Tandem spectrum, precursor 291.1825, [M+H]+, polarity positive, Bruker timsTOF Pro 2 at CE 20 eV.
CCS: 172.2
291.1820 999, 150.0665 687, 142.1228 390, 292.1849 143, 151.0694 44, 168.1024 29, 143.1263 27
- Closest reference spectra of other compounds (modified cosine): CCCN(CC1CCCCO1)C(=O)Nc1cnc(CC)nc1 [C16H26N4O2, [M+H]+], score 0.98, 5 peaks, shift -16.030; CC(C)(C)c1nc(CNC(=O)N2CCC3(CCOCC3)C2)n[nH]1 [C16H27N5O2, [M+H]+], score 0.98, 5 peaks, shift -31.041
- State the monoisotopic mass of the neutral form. 290.1743
- Chemical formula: C15H22N4O2
- Fragment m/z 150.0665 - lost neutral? C8H15NO
- Structural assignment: Cc1cc(NC(=O)N2CCOC3(CCCC3)C2)nnc1C
